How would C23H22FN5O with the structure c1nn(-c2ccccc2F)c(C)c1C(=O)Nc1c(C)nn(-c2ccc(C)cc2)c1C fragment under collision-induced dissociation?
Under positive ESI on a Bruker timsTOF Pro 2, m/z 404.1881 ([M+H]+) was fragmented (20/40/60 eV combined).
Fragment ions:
```
132.081 4
134.040 4
136.056 6
155.061 3
175.067 4 C10H8FN2+
177.083 6 C10H10FN2+
203.062 100 C11H8FN2O+
404.189 74 C23H23FN5O+
```
